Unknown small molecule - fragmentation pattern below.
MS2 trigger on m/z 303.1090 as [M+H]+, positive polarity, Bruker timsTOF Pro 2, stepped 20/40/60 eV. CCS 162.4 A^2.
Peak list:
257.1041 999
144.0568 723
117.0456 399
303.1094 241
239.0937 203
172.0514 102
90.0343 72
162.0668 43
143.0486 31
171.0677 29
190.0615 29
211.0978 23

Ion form [M+H]+; neutral M computed as 303.1090 - 1.0073 = 302.1017.
A 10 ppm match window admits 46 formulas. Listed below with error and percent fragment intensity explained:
C14H14N4O4 +0.7 ppm, 100%
C12H19N2O5P -4.7 ppm, 99%
C13H17F2N2O2P +7.1 ppm, 100%
C12H11FN8O -7.5 ppm, 100%
C14H14F4N2O -8.3 ppm, 100%
Parsimony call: C14H14N4O4 (+0.7 ppm, RDBE 10) beats C12H11FN8O, which covers the fragments equally but needs more heteroatom kinds.
Here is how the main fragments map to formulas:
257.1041 C13H13N4O2+, loss of formic acid (or H2O + CO) (CH2O2)
239.0937 C13H11N4O+, loss of CH4O3
172.0514 C9H6N3O+, loss of C5H9NO3
144.0568 C8H6N3+, loss of C6H9NO4
117.0456 C7H5N2+, loss of C7H10N2O4
90.0343 C6H4N+, loss of C8H11N3O4
So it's O=C(NC1CCOC1C(=O)O)c1cccc(-n2cccn2)n1, which fits C14H14N4O4.
